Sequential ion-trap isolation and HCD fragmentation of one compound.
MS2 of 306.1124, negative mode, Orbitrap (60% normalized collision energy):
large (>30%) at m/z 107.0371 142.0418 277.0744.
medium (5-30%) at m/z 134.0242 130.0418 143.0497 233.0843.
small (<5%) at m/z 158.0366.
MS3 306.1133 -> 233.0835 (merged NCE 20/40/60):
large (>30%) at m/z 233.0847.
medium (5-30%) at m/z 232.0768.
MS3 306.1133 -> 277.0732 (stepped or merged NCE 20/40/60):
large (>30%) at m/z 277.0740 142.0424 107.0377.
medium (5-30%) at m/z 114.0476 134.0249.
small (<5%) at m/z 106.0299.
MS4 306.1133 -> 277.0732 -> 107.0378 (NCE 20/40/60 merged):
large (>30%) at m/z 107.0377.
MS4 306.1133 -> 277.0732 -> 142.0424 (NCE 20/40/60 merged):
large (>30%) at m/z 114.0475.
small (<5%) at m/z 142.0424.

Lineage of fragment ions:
C19H16NO3- -(C3H5O2)-> C16H11NO-
C19H16NO3- -(C2H5)-> C17H11NO3- -(C11H6O2)-> C6H5NO-
C19H16NO3- -(C2H5)-> C17H11NO3- -(C7H5NO2)-> C10H6O-
Determine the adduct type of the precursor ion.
[M-H]-
Molecular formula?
C19H17NO3
Resolved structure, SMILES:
CCOc1ccc(NC(=O)c2cc3ccccc3cc2O)cc1
